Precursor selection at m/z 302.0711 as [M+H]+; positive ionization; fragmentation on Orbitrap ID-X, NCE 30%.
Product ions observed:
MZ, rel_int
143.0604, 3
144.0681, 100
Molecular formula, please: C13H11N5O2S
Give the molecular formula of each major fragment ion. 144.0681 C9H8N2+; 143.0604 C9H7N2+
Predicted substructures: aniline nitrogen; sulfonamide; benzene ring; pyridine; pyrimidine
Structure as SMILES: Nc1ncc(S(=O)(=O)Nc2cccc3cccnc23)cn1
